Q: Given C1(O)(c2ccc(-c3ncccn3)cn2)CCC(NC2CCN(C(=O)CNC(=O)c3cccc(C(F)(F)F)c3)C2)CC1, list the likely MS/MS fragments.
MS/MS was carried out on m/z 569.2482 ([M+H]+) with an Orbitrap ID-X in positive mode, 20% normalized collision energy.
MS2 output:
198.103   0.725 <C12H12N3+>
210.103   1.000 <C13H12N3+>
236.119   0.704 <C15H14N3+>
254.129   0.400 <C15H16N3O+>
322.203   0.099 <C19H24N5+>
354.143   0.204 <C17H19F3N3O2+>
551.238   0.514 <C29H30F3N6O2+>
569.248   0.483 <C29H32F3N6O3+>
